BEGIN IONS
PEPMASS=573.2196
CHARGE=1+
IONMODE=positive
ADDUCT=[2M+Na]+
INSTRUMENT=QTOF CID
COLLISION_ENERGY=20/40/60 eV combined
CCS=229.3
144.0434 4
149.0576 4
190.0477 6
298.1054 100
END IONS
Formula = C15H17NO4
Smiles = C(=O)(C1CC2CC2C1)N1CCc2occc2C1C(=O)O
